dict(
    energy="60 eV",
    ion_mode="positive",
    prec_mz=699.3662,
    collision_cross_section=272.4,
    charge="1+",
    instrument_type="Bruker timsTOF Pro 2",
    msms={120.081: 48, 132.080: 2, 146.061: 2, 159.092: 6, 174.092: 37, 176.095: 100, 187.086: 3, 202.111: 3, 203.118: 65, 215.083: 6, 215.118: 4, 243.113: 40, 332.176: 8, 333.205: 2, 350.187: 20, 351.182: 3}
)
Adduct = [2M+H]+
Formula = C21H23N3O2
Fragments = 350.187 C21H24N3O2+; 243.113 C14H15N2O2+; 203.118 C12H15N2O+; 174.092 C11H12NO+; 120.081 C8H10N+
Smiles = Cc1ccc(N2CCC(Nc3ccc4c(c3)CCCC(=O)N4)C2=O)cc1
